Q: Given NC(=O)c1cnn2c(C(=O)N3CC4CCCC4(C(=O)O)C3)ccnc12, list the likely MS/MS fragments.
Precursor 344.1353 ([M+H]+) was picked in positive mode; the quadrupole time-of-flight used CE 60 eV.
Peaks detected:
77.039 15
79.054 4
81.070 12
91.030 10
91.055 12
92.014 8
93.070 32
108.081 3
110.097 25
118.041 22
119.025 28
146.036 100
159.043 5
